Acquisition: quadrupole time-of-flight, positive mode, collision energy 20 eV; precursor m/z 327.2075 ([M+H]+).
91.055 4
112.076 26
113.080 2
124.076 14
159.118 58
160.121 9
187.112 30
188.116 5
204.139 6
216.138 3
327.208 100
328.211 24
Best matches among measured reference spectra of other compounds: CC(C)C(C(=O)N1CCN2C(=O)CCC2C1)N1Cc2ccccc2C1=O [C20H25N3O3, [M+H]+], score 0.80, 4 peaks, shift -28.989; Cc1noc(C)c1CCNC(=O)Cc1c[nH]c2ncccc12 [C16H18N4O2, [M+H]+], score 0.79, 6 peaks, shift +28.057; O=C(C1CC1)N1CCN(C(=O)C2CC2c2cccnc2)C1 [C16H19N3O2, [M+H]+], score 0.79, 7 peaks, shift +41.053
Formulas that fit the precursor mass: C17H27FN2O3 (-1.1 ppm), C12H28ClFN6O (+1.6 ppm), C20H26N2O2 (+2.4 ppm), C17H30ClF3 (+4.3 ppm), C14H28F2N2O4 (-4.6 ppm); 29 CHNOPSFCl formulas within 10 ppm
Based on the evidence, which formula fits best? C20H26N2O2
Formula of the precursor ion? C20H27N2O2+
MS2 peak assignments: 204.139 C13H18NO+; 187.112 C13H15O+; 159.118 C12H15+; 124.076 C7H10NO+; 112.076 C6H10NO+
Which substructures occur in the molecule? amide; benzene ring
Q: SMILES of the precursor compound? CCc1onc(C)c1CNC(=O)C1CCCCC1c1ccccc1
